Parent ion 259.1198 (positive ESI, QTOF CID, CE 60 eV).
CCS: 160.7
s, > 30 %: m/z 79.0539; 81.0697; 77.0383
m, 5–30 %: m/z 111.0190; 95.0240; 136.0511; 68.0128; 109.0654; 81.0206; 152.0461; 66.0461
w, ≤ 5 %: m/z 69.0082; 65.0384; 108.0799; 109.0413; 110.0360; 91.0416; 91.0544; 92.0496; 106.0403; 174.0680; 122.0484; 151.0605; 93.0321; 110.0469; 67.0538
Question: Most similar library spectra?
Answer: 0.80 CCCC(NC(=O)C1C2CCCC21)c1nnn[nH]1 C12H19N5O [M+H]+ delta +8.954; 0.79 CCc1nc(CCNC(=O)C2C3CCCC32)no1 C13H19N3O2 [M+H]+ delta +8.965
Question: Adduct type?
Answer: [M+H]+
Question: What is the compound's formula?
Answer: C13H14N4O2
Question: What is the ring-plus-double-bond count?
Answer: 9
Question: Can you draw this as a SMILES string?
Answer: n1c(-c2cc(OC)ncn2)noc1C1C2CCCC21
Question: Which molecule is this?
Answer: 4-(5-{bicyclo[3.1.0]hexan-6-yl}-1,2,4-oxadiazol-3-yl)-6-methoxypyrimidine
